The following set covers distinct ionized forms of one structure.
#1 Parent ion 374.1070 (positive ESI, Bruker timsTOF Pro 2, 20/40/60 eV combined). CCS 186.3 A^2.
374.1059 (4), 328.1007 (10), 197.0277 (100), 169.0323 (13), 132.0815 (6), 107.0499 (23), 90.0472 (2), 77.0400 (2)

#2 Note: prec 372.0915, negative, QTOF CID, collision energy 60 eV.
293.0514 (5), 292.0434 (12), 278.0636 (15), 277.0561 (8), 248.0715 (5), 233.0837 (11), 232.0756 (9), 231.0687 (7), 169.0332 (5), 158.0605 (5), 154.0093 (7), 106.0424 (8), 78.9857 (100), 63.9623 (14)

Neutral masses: 373.0997 from 374.1070 as [M+H]+, 373.0988 from 372.0915 as [M-H]-.
Based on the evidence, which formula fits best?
C19H19NO5S
Determine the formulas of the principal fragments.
from the [M+H]+ precursor, 328.1007 C18H18NO3S+; 197.0277 C9H9O3S+; 169.0323 C8H9O2S+; 132.0815 C9H10N+
Proposed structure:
Cc1ccc(S(C)(=O)=O)cc1C(=O)N1Cc2ccccc2CC1C(=O)O
